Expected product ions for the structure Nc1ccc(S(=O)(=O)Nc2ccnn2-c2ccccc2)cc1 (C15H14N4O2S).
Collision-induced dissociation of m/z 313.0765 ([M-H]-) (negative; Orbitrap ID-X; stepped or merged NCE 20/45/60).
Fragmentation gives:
WEAK [≤ 5 %] at m/z 111.9987 [C5H4OS-], 116.0464, 157.0644 [C9H7N3-].
MEDIUM [5–30 %] at m/z 92.0503 [C6H6N-], 142.0620, 170.0642.
STRONG [> 30 %] at m/z 63.9621 [O2S-], 156.0123 [C6H6NO2S-], 313.0751 [C15H13N4O2S-].
